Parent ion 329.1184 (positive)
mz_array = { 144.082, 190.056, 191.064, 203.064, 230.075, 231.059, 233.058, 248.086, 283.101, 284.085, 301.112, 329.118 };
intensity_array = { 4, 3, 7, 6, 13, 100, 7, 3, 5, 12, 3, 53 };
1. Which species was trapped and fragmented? [M+H]+
2. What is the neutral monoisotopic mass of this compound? 328.1106
3. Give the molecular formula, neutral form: C15H16N6OS
4. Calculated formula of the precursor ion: C15H17N6OS+
5. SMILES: c1(-n2ccnc2SCC(=O)NCc2c[nH]nn2)ccccc1C
6. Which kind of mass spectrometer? Bruker timsTOF Pro 2
7. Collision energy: 20 eV
8. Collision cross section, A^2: 179.8
